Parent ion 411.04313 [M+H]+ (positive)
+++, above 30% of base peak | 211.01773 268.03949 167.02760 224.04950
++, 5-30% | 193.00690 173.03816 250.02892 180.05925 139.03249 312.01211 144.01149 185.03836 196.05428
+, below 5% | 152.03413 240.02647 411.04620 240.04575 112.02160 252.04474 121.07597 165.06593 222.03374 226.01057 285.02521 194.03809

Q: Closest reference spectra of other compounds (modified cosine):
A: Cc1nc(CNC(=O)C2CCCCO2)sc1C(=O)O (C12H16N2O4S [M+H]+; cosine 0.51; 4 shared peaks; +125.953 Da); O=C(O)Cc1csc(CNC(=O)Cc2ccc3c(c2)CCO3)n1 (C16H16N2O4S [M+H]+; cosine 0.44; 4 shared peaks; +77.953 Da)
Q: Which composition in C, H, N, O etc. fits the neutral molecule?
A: C15H14N4O6S2
Q: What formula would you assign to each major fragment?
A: 268.03949 C10H10N3O4S+, 211.01773 C8H7N2O3S+, 167.02760 C7H7N2OS+
Q: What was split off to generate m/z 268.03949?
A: C5H5NO2S
Q: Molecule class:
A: Beta lactams
Q: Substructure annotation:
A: carboxylic acid; amide; lactam; thioether; thiazole
Q: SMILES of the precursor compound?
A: O=C(NC1C(=O)N2C(C(=O)O)=CCSC12)C(=CCC(=O)O)c1csc(N)n1
Q: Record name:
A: ceftibuten
Q: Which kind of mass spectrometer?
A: Orbitrap ID-X
Q: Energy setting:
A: NCE 20
